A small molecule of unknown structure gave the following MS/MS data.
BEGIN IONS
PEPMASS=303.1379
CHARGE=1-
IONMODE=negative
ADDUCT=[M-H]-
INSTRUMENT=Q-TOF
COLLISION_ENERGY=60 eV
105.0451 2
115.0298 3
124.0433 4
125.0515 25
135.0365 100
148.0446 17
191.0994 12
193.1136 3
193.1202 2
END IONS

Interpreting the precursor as [M-H]- gives M = 303.1379 + 1.0073, i.e. 304.1452 Da.
Formula: C14H17FN6O, +1.3 ppm, RDBE 9 (one of 30 candidates at 10 ppm).
Product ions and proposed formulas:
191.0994 C11H12FN2-, loss of C3H4N4O
148.0446 C8H5FN2-, loss of C6H11N4O
135.0365 C7H4FN2-, loss of C7H12N4O
125.0515 C6H6FN2-, loss of C8H10N4O
124.0433 C6H5FN2-, loss of C8H11N4O
115.0298 C7H3N2-, loss of C7H13FN4O
Observed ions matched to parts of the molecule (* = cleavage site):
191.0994 *Nc1cc(F)ccc1N1CCCCC1
We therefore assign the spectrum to c1(NC(=O)Cn2cnnn2)cc(F)ccc1N1CCCCC1, a compound of formula C14H17FN6O.
